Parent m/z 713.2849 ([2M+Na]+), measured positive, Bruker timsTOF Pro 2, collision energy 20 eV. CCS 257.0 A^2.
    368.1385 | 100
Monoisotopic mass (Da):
345.1489
Molecular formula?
C18H20FN3O3
Fragmentation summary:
368.1385 C18H20FN3NaO3+
